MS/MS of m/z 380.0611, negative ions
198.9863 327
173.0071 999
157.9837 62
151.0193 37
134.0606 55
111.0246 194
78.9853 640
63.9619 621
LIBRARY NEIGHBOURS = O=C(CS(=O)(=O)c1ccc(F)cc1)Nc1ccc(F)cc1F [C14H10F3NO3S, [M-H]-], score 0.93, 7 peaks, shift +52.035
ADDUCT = [M+HCOO]-
FORMULA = C16H14FNO4S
FRAGMENTS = 134.0606 C8H8NO-; 78.9853 CH3O2S-; 63.9619 O2S-
SMILES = CC(=O)c1cccc(NC(=O)CS(=O)(=O)c2ccc(F)cc2)c1
INSTRUMENT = Orbitrap ID-X
COLLISION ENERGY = NCE 60%
